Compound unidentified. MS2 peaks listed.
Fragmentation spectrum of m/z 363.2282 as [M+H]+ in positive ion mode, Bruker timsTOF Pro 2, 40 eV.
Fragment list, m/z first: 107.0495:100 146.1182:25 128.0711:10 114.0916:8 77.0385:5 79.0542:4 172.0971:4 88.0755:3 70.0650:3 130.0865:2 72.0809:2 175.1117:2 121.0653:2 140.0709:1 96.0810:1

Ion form [M+H]+; neutral M computed as 363.2282 - 1.0073 = 362.2209.
Exam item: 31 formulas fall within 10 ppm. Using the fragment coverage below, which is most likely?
C20H30N2O4 +1.0 ppm, 97%
C14H31N6O3P +3.9 ppm, 98%
C13H27FN8O3 +5.3 ppm, 98%
C16H26N8O2 +8.4 ppm, 95%
C15H28F2N6O2 -9.0 ppm, 96%
Candidates C20H30N2O4 and C14H31N6O3P explain the spectrum equally; C20H30N2O4 is correct (+1.0 ppm, RDBE 7).
My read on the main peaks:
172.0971 C8H14NO3+, loss of C12H17NO
146.1182 C7H16NO2+, loss of C13H15NO2
128.0711 C6H10NO2+, loss of C14H21NO2
114.0916 C6H12NO+, loss of C14H19NO3
107.0495 C7H7O+, loss of C13H24N2O3
79.0542 C6H7+, loss of C14H24N2O4
77.0385 C6H5+, loss of C14H26N2O4; phenyl
Rough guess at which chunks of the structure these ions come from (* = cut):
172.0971 *C(=O)N1CC(C)OC(COC)C1
146.1182 *N1CC(C)OC(COC)C1
114.0916 *CC1CN(*)CC(C)O1
107.0495 *Cc1ccccc1O*
Annotation: COCC1CN(C(=O)NCc2ccccc2OC2CCCC2)CC(C)O1, C20H30N2O4
Heads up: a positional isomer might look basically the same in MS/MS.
